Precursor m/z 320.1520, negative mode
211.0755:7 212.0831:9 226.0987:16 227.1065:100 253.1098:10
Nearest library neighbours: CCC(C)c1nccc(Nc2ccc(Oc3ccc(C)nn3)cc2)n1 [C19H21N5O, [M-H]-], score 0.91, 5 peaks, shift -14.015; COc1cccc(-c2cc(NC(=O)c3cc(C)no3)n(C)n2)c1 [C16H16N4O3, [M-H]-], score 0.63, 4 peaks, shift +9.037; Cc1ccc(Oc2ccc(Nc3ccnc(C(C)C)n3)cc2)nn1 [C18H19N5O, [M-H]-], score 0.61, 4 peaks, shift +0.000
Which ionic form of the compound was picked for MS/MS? [M-H]-
How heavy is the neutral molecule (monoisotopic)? 321.1590
Which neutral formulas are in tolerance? C18H19N5O (+1.0 ppm), C14H24FNO6 (+1.6 ppm), C7H22ClF2N9O (-3.5 ppm); 12 CHNOPSFCl formulas within 5 ppm
Formula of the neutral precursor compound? C18H19N5O
Elemental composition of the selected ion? C18H18N5O-
What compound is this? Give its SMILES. c1(Oc2ccc(Nc3cc(C(C)C)ncn3)cc2)ccc(C)nn1
MS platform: Orbitrap ID-X
Energy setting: 60% (normalized)
